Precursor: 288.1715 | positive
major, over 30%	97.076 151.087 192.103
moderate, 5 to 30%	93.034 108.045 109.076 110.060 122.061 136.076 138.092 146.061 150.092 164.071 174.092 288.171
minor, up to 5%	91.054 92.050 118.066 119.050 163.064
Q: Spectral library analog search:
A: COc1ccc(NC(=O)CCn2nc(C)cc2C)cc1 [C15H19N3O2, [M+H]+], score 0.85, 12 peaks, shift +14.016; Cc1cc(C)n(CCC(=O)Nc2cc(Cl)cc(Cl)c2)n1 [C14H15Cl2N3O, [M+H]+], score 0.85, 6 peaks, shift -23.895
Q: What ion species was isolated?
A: [M+H]+
Q: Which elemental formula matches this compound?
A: C16H21N3O2
Q: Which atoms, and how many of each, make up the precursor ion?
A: C16H22N3O2+
Q: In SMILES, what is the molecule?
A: O(CC)c1ccc(NC(=O)CCn2nc(C)cc2C)cc1
Q: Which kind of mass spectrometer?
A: Bruker timsTOF Pro 2
Q: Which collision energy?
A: stepped 20/40/60 eV
Q: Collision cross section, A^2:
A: 174.2
